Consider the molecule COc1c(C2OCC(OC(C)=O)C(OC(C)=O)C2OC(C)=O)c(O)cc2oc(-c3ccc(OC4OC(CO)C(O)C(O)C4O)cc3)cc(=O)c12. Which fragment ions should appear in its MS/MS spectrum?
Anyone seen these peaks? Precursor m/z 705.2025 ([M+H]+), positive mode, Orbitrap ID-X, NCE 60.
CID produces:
strong (>30%): 297.076 [C17H13O5+] 335.092 [C20H15O5+] 363.086 [C21H15O6+] 97.028 [C5H5O2+]
medium (5-30%): 319.097 267.065 [C16H11O4+] 323.092 [C19H15O5+] 320.068 [C19H12O5+]
